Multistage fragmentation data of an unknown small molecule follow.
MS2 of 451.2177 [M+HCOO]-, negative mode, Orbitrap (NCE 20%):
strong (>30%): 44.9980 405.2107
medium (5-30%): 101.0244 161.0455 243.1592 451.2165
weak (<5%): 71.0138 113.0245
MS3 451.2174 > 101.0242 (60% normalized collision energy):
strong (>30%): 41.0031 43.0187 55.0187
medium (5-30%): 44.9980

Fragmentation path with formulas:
C20H35O11- -(C16H30O8)-> C4H5O3-
1. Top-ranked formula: C19H34O9
2. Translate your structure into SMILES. CC(O)C=CC1(O)C(C)C(O)C(OC2OC(CO)C(O)C(O)C2O)CC1(C)C
